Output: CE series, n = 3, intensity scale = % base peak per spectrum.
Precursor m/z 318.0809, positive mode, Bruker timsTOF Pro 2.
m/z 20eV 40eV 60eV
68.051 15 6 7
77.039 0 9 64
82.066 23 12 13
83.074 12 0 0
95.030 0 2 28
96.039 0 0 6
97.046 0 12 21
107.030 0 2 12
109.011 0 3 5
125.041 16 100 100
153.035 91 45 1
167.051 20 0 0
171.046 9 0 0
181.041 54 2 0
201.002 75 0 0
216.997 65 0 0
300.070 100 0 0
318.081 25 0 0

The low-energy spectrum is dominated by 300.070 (C13H15FNO4S+), the high-energy spectrum by 125.041 (C7H6FO+).
Which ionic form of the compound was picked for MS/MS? [M+H]+. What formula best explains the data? C13H16FNO5S. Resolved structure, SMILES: CCC1(O)CN(S(=O)(=O)c2cc(C(=O)O)cc(F)c2C)C1.
